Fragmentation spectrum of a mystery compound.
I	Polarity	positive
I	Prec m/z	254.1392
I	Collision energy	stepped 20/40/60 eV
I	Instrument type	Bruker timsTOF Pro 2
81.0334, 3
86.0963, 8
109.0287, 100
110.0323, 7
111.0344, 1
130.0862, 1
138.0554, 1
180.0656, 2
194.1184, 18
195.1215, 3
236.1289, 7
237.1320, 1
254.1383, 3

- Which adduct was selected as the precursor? [M+H]+
- exact_mass_neutral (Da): 253.1314
- Formula, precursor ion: C13H20NO4+
- Which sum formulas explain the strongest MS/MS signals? 236.1289 C13H18NO3+; 194.1184 C11H16NO2+; 109.0287 C6H5O2+; 86.0963 C5H12N+; 81.0334 C5H5O+
- Fragment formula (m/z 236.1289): C13H18NO3+
- Losses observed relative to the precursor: H2O (water) to 236.1289, C2H4O2 (acetic acid) to 194.1184
- Molecular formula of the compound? C13H19NO4
- What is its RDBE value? 5
- Which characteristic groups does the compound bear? carboxylic acid; amide; furan
- Tentative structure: N(CCC(=O)O)(CC(C)C)C(=O)c1occc1C
